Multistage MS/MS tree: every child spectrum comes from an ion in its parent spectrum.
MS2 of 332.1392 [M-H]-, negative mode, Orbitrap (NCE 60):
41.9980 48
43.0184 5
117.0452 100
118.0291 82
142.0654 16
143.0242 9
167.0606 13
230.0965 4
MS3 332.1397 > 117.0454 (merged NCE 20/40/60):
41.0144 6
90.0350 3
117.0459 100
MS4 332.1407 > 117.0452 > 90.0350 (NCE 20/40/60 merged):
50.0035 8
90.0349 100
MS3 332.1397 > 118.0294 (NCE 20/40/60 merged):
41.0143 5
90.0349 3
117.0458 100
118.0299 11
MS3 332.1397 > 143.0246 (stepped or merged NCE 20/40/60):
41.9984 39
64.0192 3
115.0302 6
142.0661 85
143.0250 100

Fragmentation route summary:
C20H18N3O2- -(C13H13NO2)-> C7H5N2- -(CHN)-> C6H4N-
C20H18N3O2- -(C13H14N2O)-> C7H4NO-
C20H18N3O2- -(C12H15NO)-> C8H3N2O-
{"formula": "C20H19N3O2", "name": "N'-(2-ethoxybenzylidene)-2-methyl-3-quinolinecarbohydrazide", "smiles": "CCOc1ccccc1C=NNC(=O)c1cc2ccccc2nc1C"}
